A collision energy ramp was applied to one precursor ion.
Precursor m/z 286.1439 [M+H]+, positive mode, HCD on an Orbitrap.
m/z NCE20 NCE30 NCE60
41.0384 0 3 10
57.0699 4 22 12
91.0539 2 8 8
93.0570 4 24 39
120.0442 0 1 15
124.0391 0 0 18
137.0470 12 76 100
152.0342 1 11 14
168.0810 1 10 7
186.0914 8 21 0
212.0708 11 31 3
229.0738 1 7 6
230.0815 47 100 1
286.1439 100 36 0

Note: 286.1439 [C17H20NO3+] is the top peak at low CE, replaced by 137.0470 [C7H7NO2+] once the energy is high.
Fragments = 230.0815 C13H12NO3+, 212.0708 C13H10NO2+, 186.0914 C12H12NO+, 168.0810 C12H10N+, 152.0342 C7H6NO3+, 137.0470 C7H7NO2+, 124.0391 C6H6NO2+, 120.0442 C7H6NO+
Formula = C17H19NO3
Smiles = CCCCNc1cc(C(=O)O)ccc1Oc1ccccc1
